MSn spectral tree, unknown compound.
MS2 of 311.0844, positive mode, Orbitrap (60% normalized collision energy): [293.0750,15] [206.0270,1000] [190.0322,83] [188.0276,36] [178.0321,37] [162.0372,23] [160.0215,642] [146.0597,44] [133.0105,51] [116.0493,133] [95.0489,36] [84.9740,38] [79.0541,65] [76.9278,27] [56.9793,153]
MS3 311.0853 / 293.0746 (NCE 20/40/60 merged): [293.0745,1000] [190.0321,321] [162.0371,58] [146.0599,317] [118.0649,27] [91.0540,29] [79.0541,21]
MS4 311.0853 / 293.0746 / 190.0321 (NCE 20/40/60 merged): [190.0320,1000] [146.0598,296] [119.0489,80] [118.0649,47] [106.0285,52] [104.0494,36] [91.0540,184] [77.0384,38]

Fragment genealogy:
C17H15N2O2S+, minus H2O gives C17H13N2OS+, minus C7H5N gives C10H8NOS+
What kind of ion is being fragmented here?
[M+H-H2O]+
Predicted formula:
C17H16N2O3S
Output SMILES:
c1(C(=O)NCC(C)(O)c2ccco2)csc(-c2ccccc2)n1
